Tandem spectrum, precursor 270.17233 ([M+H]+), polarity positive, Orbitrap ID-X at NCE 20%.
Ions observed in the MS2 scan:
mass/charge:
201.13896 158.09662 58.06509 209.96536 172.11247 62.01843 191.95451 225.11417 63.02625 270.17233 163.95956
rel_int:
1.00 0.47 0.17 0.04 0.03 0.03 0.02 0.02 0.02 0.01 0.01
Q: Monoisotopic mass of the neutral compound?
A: 269.1640
Q: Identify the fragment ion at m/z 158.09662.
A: C11H12N+
Q: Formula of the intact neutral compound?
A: C15H19N5
Q: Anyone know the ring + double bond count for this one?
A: 9
Q: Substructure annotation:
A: tertiary amine, benzene ring, indole
Q: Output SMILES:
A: CN(C)CCc1c[nH]c2ccc(Cn3cncn3)cc12
Q: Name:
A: rizatriptan
